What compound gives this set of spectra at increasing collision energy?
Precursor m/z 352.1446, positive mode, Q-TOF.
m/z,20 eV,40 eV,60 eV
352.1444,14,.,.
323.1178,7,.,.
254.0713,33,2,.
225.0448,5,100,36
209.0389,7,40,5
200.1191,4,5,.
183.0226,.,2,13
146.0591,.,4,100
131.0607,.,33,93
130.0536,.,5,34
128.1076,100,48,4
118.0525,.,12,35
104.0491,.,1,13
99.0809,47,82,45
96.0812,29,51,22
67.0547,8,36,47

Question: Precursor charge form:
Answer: [M+H]+
Question: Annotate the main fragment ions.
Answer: 254.0713 C9H12N5O2S+, 225.0448 C8H9N4O2S+, 128.1076 C7H14NO+, 99.0809 C6H11O+, 96.0812 C6H10N+, 67.0547 C5H7+
Question: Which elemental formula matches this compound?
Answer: C15H21N5O3S
Question: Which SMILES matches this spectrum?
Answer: COCC(NCc1nnnn1-c1ccc(S(C)(=O)=O)cc1)C1CC1
Question: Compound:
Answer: (1-cyclopropyl-2-methoxyethyl)({[1-(4-methanesulfonylphenyl)-1H-1,2,3,4-tetrazol-5-yl]methyl})amine
